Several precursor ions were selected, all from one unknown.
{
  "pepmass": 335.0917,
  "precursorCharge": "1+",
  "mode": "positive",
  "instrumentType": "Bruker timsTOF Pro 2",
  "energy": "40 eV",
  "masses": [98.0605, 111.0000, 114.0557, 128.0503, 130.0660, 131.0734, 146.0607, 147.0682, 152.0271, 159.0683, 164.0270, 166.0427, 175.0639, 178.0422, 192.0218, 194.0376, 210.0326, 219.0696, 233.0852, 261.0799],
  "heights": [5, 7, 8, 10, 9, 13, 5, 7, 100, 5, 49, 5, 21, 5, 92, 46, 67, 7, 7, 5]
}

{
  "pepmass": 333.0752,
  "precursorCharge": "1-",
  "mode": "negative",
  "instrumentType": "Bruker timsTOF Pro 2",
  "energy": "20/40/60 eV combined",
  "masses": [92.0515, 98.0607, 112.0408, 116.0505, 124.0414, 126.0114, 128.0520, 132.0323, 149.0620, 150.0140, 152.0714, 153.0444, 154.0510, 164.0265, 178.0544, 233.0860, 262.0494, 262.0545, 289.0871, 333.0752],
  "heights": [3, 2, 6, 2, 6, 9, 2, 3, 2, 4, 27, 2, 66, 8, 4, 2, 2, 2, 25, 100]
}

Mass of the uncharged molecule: 334.0844 from 335.0917 as [M+H]+; 334.0825 from 333.0752 as [M-H]-.
From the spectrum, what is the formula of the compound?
C15H15ClN4O3
Annotate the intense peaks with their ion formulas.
from the [M+H]+ precursor, 114.0557 C5H8NO2+, 111.0000 C6H4Cl+, 98.0605 C5H8NO+
Name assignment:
1-[1-(2-chlorophenyl)-5-methyl-1H-1,2,3-triazole-4-carbonyl]pyrrolidine-2-carboxylic acid
Report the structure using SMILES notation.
C1CCC(C(=O)O)N1C(=O)c1nnn(-c2ccccc2Cl)c1C
